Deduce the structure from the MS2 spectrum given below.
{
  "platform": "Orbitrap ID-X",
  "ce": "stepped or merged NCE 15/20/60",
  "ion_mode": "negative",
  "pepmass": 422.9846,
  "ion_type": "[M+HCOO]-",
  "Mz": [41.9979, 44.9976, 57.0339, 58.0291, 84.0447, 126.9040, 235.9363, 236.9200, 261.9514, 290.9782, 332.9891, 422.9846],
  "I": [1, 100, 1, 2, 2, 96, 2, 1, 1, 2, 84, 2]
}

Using [M+HCOO]-, the arithmetic 422.9846 - 44.9982 gives 377.9864 Da for M.
Allowing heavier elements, C12H12FIN2O3 fits at -3.4 ppm (RDBE 7).
Fragment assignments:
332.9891 C11H11FIN2O-, loss of C2H2O4
44.9976 CHO2-, loss of C12H12FIN2O3
Assign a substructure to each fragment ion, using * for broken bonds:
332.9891 *C(CNC(C)=O)CN(*)c1ccc(I)c(F)c1
Compound: C1(CNC(C)=O)CN(c2ccc(I)c(F)c2)C(=O)O1; Formula: C12H12FIN2O3
